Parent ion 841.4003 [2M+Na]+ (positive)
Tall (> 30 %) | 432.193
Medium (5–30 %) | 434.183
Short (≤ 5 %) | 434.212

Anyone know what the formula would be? C20H31N3O4S
Molecular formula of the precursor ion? C40H62N6NaO8S2+
Instrument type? Bruker timsTOF Pro 2
Collision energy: 40 eV
CCS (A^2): 283.5
